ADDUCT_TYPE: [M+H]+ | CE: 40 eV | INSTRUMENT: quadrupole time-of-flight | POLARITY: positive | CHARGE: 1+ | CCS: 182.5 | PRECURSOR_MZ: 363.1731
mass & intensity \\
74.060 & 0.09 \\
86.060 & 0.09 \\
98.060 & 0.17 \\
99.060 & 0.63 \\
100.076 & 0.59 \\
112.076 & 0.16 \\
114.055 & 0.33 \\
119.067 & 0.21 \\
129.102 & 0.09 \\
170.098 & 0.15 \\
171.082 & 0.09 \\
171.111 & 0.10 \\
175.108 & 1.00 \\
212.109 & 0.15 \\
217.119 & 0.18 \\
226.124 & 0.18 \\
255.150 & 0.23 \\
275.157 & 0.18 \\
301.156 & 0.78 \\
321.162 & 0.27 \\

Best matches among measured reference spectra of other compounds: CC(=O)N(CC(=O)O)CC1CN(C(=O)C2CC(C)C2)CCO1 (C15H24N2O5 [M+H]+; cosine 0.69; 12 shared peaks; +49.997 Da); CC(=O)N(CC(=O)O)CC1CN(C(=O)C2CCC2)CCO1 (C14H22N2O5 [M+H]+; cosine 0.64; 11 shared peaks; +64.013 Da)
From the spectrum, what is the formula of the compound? C16H24F2N2O5
Annotate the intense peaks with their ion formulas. 301.156 C14H22FN2O4+, 175.108 C7H15N2O3+, 114.055 C5H8NO2+, 100.076 C5H10NO+, 99.060 C6H8F+
Structurally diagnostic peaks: 100.076 = methylene-morpholinium
Top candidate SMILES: CC(=O)N(CC(=O)O)CC1CN(C(=O)C2CCC(F)(F)CC2)CCO1
